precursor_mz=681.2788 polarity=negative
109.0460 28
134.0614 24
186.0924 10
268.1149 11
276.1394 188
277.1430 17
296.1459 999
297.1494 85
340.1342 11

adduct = [2M-H]-
neutral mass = 341.1427
formula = C20H20FNO3
fragments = 296.1459 C19H19FNO-; 276.1394 C19H18NO-
name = 2-[3-({1-[(3-fluorophenyl)methyl]cyclobutyl}carbamoyl)phenyl]acetic acid
smiles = C(=O)(NC1(Cc2cccc(F)c2)CCC1)c1cccc(CC(=O)O)c1
instrument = Bruker timsTOF Pro 2
collision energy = 40 eV
ccs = 249.7
